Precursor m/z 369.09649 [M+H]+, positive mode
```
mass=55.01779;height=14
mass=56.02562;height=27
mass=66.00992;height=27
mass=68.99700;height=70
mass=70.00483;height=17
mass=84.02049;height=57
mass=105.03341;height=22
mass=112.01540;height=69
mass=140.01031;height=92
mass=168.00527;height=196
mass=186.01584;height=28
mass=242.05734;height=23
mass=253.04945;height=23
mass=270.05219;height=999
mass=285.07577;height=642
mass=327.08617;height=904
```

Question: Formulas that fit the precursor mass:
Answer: C20H16O7 (-1.1 ppm), C12H19F2N4O3PS (+2.3 ppm), C19H14F2N4S (-4.1 ppm); 76 CHNOPSFCl formulas within 5 ppm
Question: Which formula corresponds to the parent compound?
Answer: C20H16O7
Question: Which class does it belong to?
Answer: Flavonoids
Question: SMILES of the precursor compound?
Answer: COc1c(OC(C)=O)cc(OC(C)=O)c2c(=O)cc(-c3ccccc3)oc12
Question: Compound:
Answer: 5,7-Diacetoxy-8-methoxyflavone
Question: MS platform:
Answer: Orbitrap ID-X, MSn scans merged into one pseudo-MS2
Question: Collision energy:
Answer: NCE 15/20/40/60 merged
